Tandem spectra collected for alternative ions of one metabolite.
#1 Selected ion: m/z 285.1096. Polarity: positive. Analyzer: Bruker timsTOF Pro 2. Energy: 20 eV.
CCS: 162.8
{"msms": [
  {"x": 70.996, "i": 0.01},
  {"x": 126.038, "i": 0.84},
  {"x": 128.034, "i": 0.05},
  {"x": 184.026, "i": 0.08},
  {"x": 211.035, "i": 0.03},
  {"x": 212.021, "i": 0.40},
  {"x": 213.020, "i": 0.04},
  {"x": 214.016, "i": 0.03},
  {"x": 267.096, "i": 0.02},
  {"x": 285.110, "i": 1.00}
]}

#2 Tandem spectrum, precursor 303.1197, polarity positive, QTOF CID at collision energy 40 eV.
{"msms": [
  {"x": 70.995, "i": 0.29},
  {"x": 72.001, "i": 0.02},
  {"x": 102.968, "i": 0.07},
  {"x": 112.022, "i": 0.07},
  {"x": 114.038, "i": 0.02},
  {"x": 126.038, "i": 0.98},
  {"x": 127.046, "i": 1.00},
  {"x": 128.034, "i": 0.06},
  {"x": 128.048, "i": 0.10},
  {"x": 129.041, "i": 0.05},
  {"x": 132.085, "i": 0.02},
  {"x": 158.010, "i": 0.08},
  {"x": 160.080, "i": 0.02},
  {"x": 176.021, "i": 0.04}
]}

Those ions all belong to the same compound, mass 302.1129 from 285.1096 as [M+H-H2O]+, 302.1124 from 303.1197 as [M+H]+.
1. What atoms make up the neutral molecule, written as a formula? C13H22N2O2S2
2. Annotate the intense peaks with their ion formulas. from the [M+H-H2O]+ precursor, 212.021 C9H10NOS2+, 211.035 C9H11N2S2+, 184.026 C8H10NS2+, 126.038 C6H8NS+
3. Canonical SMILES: CCc1nc(CS(=O)C(C)C(=O)NCC(C)C)cs1
